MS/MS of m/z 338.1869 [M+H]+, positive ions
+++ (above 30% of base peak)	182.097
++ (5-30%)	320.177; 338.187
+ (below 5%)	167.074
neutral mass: 337.1790
formula: C20H23N3O2
smiles: Cc1ccc(C(NC(=O)C2CCCCC(=O)N2)c2ccccn2)cc1
instrument: Bruker timsTOF Pro 2
collision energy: 20 eV
ccs: 184.6
